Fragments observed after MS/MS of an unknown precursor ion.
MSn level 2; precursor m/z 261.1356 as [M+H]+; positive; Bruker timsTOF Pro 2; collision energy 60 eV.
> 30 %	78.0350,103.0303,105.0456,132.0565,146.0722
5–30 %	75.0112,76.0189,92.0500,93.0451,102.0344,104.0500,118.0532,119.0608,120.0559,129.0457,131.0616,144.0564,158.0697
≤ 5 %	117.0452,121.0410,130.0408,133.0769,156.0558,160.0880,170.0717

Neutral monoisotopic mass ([M+H]+): 261.1356 - 1.0073 = 260.1283 Da
10 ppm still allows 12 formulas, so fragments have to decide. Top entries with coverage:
C10H17FN4O3 -0.6 ppm, 18%
C11H21N2O3P -2.5 ppm, 18%
C13H16N4O2 +3.8 ppm, 98%
C8H17ClN8 +7.1 ppm, 15%
The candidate C13H16N4O2 wins on explained fragment intensity; error +3.8 ppm, RDBE 8.
Main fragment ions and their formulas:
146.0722 C8H8N3+, loss of C5H9NO2
132.0565 C7H6N3+, loss of C6H11NO2
120.0559 C6H6N3+, loss of C7H11NO2
119.0608 C7H7N2+, loss of C6H10N2O2
105.0456 C6H5N2+, loss of C7H12N2O2
103.0303 C6H3N2+, loss of C7H14N2O2
78.0350 C5H4N+, loss of C8H13N3O2
Assign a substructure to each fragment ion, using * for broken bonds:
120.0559 *N(*)c1ncccc1C#N
105.0456 *c1ncccc1C#N
103.0303 *c1ncccc1C#N
78.0350 *c1cccnc1*
The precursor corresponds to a C13H16N4O2 species with structure COC(=O)N1CCCN(c2ncccc2C#N)CC1.
